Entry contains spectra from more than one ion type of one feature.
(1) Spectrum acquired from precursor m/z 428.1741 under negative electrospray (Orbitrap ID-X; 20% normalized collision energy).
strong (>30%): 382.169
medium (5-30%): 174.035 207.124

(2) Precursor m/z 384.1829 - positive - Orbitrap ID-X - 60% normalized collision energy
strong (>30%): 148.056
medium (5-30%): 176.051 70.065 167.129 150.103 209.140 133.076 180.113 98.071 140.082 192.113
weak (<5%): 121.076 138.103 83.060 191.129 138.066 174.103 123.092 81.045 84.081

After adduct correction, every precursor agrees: 383.1759 from 428.1741 as [M+HCOO]-; 383.1756 from 384.1829 as [M+H]+.
formula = C20H22FN5O2
fragments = from the [M+HCOO]- precursor, 382.169 C20H21FN5O2-, 207.124 C10H15N4O-
smiles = CC(=O)Nc1cn[nH]c1C1CCCN(C(=O)Cc2c[nH]c3cc(F)ccc23)C1
